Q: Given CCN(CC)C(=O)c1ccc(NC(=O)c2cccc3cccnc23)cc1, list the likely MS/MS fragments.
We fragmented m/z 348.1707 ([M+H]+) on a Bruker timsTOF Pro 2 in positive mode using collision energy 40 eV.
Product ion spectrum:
128.050  10 [C9H6N+]
155.061  2 [C10H7N2+]
156.045  100 [C10H6NO+]
275.082  8 [C17H11N2O2+]
330.161  4 [C21H20N3O+]
